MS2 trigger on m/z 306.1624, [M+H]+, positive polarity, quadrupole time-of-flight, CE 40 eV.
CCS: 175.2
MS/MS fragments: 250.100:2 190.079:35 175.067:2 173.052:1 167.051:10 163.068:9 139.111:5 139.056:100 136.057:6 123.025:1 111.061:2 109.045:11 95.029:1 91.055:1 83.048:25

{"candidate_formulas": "C17H24NO2P (+2.2 ppm), C15H25ClFNO2 (-2.2 ppm), C16H20FN3O2 (+3.8 ppm); 24 CHNOPSFCl formulas within 10 ppm", "formula": "C16H20FN3O2", "smiles": "COC(=O)C(Nc1cnn(C(C)(C)C)c1)c1ccc(F)cc1"}
